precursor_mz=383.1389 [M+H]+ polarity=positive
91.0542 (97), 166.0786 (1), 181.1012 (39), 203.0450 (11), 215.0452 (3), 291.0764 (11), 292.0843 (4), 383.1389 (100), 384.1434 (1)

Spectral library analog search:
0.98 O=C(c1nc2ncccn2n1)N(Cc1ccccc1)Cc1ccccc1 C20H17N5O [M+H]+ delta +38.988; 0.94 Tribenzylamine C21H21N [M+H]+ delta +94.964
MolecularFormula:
C24H18N2O3
Best-matching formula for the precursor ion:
C24H19N2O3+
Which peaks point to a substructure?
91.0542 = benzyl/tropylium
Anyone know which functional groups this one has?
nitrile; benzene ring; pyridine
Tentative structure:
N#Cc1c[nH]c2cc(OCc3ccccc3)c(OCc3ccccc3)cc2c1=O
Instrument:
Orbitrap ID-X
Energy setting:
NCE 20
